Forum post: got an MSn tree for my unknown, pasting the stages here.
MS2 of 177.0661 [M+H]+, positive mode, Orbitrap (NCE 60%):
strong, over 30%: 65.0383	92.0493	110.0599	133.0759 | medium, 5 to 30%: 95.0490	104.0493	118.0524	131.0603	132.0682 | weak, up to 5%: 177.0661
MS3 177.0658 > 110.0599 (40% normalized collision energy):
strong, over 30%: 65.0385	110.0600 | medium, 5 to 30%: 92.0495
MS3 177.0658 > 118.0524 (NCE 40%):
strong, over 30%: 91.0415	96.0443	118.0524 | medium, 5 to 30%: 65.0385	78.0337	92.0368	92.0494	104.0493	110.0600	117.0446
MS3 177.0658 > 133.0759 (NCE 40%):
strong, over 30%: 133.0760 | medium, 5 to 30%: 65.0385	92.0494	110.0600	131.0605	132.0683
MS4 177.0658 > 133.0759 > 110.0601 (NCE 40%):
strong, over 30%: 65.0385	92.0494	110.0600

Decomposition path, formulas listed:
C9H9N2O2+ -(C2H3O2)-> C7H6N2+
C9H9N2O2+ -(CO2)-> C8H9N2+
Formula	C9H8N2O2
Smiles	c1cc(C)cn2c(C(=O)O)cnc12
